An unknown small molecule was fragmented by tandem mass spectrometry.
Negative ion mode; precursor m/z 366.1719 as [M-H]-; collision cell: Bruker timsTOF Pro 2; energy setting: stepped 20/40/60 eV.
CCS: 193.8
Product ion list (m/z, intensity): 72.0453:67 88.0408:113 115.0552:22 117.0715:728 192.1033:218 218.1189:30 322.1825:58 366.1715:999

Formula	C22H25NO4
Groups	carboxylic acid, amide, benzene ring, pyrrolidine
Smiles	Cc1ccccc1COC(C)C(=O)N1CC(C(=O)O)C(c2ccccc2)C1
